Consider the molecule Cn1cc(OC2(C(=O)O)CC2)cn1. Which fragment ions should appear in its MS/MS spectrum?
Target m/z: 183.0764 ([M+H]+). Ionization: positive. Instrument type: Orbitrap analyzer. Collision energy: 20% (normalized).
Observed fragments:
68.049 26
81.044 22 C4H5N2+
82.065 25
95.060 123 C5H7N2+
98.047 25 C4H6N2O+
99.055 35 C4H7N2O+
109.076 72 C6H9N2+
110.060 57
137.071 260 C7H9N2O+
183.077 999 C8H11N2O3+
